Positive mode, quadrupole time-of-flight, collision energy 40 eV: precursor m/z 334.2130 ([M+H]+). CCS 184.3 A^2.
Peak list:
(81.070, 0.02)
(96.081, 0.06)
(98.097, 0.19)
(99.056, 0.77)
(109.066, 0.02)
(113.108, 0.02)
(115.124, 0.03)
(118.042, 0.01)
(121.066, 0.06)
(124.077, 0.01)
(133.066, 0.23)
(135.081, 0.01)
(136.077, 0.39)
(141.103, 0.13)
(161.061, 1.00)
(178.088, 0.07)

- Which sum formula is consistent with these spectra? C18H27N3O3
- Which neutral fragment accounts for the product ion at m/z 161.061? C8H19N3O
- SMILES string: CC(=O)NC(CC(=O)N1CCC(N)CC1C)c1ccc(OC)cc1
- Title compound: N-[3-(4-amino-2-methylpiperidin-1-yl)-1-(4-methoxyphenyl)-3-oxopropyl]acetamide
